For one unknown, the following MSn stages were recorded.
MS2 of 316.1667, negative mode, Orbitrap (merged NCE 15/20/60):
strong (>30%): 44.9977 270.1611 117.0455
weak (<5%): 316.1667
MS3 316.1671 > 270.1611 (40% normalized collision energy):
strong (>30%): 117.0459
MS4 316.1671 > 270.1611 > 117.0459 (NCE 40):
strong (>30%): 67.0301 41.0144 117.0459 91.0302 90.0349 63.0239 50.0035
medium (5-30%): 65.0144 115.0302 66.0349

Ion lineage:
C17H22N3O3- -(CH2O2)-> C16H20N3O- -(C9H15NO)-> C7H5N2-
- PRECURSOR_TYPE: [M+HCOO]-
- what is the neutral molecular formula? C16H21N3O
- SMILES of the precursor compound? C1CC(C)(C)CCC1NC(=O)c1ccc2cncn2c1
